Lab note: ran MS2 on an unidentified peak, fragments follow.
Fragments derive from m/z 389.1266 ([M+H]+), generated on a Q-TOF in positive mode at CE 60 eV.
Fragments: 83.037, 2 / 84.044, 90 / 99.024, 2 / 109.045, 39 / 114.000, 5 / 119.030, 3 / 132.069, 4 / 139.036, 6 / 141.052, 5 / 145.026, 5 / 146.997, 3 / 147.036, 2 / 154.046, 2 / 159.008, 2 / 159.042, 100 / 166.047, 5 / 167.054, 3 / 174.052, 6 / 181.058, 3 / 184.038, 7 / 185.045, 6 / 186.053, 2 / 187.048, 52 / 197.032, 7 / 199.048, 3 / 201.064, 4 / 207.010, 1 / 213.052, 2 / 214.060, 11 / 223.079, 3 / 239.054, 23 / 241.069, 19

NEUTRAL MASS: 388.1181
PRECURSOR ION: C16H20F3N4O2S+
FRAGMENTS: 159.042 C8H6F3+; 145.026 C7H4F3+; 132.069 C8H8N2+
FORMULA: C16H19F3N4O2S
RDBE: 8
GROUPS: aniline nitrogen, sulfonamide, benzene ring, trifluoromethyl
SMILES: Cc1cc(C(F)(F)F)ccc1S(=O)(=O)Nc1ncn(C2CCCCC2)n1
